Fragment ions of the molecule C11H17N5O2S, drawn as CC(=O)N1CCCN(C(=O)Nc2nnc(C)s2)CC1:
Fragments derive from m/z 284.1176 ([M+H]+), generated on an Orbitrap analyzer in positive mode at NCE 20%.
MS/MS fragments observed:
143.118 -- 100
142.007 -- 10
100.075 -- 5
